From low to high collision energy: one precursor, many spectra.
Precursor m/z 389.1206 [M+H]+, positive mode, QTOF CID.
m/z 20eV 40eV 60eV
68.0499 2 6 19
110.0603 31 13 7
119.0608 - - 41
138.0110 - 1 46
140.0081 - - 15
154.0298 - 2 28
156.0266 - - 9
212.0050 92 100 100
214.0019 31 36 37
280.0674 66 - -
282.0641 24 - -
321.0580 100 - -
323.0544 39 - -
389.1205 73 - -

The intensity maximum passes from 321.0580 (C14H14ClN4OS+) at low energy to 212.0050 (C8H7ClN3S+) at high energy.
What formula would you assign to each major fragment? 321.0580 C14H14ClN4OS+; 280.0674 C13H15ClN3S+; 212.0050 C8H7ClN3S+; 119.0608 C7H7N2+; 110.0603 C6H8NO+; 68.0499 C4H6N+. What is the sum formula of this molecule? C19H21ClN4OS. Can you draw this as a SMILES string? Cc1noc(C)c1CSc1nnc(-c2ccccc2Cl)n1C1CCCC1.
